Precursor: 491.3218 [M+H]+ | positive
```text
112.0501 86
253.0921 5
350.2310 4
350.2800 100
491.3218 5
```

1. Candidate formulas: C28H49Cl2FO (+0.2 ppm), C24H44F2N4O2S (-1.6 ppm), C26H42N4O5 (-2.0 ppm), C25H48FN2O2PS (-2.6 ppm), C18H43FN6O8 (+3.8 ppm); 46 CHNOPSFCl formulas within 5 ppm
2. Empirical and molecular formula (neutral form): C26H42N4O5
3. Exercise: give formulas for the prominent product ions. 350.2800 C20H36N3O2+, 253.0921 C10H13N4O4+, 112.0501 C4H6N3O+
4. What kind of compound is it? Pyrimidine 2-deoxyribonucleosides
5. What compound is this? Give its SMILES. CCCCCCCCCCCCCCCC(=O)Nc1ccn(C2OC(CO)C(O)C2C#N)c(=O)n1
6. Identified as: Sapacitabine
7. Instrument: Orbitrap ID-X
8. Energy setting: 20% (normalized)
